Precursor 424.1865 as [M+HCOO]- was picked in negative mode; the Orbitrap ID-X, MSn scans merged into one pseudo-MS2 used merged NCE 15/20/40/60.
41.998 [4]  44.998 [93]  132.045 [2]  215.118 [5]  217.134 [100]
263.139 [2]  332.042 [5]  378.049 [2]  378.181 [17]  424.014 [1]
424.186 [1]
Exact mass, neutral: 379.1896
Candidate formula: C22H25N3O3
Which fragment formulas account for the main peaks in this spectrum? 378.181 C22H24N3O3-; 217.134 C13H17N2O-; 215.118 C13H15N2O-
How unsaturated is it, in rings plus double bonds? 12
Write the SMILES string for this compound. O=C(NCc1ccccc1)C1CCN(C(=O)NC2COc3ccccc32)CC1
